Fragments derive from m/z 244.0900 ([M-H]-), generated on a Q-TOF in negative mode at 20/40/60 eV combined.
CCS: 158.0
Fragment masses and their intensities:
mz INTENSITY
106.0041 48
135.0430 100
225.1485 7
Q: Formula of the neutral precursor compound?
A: C13H12FN3O
Q: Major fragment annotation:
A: 135.0430 C6H5N3O-; 106.0041 C4N3O-
Q: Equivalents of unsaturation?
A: 9
Q: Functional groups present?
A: nitrile; benzene ring; aryl fluoride
Q: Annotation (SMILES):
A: CCc1nc(C#N)c(NCc2ccc(F)cc2)o1
